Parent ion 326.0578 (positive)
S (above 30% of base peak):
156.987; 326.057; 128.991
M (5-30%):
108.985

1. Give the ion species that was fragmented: [M+H]+
2. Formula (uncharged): C13H12ClF4NO2
3. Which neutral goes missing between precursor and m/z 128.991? C7H10F3NO2
4. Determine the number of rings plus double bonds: 6
5. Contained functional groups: amide, alcohol, benzene ring, piperidine, trifluoromethyl, aryl fluoride, aryl chloride
6. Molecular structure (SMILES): O=C(c1ccc(F)c(Cl)c1)N1CCC(O)(C(F)(F)F)CC1
7. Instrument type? Bruker timsTOF Pro 2
8. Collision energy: 20/40/60 eV combined
